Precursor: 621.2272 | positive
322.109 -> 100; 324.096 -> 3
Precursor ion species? [2M+Na]+. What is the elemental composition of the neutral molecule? C14H21NO4S. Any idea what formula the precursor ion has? C28H42N2NaO8S2+. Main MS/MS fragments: 322.109 C14H21NNaO4S+. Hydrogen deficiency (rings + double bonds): 5. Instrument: Bruker timsTOF Pro 2. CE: 60 eV. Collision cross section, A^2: 251.7.
